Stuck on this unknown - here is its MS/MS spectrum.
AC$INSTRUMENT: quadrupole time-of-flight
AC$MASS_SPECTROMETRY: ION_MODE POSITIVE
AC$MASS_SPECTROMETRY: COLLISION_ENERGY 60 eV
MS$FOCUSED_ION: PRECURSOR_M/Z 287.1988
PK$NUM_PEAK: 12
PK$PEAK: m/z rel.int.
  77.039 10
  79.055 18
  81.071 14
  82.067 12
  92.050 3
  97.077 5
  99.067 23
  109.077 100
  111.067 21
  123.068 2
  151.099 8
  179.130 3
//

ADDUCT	[M+H]+
FORMULA	C15H22N6
SMILES	Cc1cc(C)n(Cc2nnc(N3CC4CCC3C4)n2C)n1
